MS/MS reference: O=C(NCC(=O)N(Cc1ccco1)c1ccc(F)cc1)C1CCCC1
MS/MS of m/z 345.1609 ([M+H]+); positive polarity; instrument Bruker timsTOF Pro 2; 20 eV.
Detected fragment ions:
mass = 81.034 | intensity = 100 | ann = C5H5O+; mass = 97.065 | intensity = 4 | ann = C6H9O+; mass = 98.097 | intensity = 4 | ann = C6H12N+; mass = 126.092 | intensity = 8 | ann = C7H12NO+; mass = 154.087 | intensity = 29 | ann = C8H12NO2+
mass = 192.082 | intensity = 7 | ann = C11H11FNO+
CCS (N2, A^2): 183.5
